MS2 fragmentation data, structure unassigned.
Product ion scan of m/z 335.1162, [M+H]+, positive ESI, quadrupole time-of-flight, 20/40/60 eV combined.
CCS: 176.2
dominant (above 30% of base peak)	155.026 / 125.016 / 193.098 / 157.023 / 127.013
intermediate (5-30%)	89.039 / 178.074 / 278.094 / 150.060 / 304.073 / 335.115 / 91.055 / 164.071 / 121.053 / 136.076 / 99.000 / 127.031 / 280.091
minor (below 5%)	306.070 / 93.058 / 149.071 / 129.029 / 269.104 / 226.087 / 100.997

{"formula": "C17H19ClN2O3", "smiles": "CNC(=O)c1ccc(OC)c(NCc2cc(Cl)ccc2OC)c1"}
